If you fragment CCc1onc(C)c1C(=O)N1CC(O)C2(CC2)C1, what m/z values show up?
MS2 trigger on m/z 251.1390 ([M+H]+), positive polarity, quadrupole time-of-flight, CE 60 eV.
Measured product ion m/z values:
77.039 = 71 <C6H5+> / 79.057 = 25 <C6H7+> / 82.029 = 1000 <C4H4NO+> / 90.048 = 42 / 94.067 = 55 <C6H8N+> / 96.082 = 56 <C6H10N+> / 104.051 = 28 <C7H6N+> / 106.066 = 35 <C7H8N+> / 111.045 = 104 <C6H7O2+> / 138.054 = 31 / 144.045 = 26
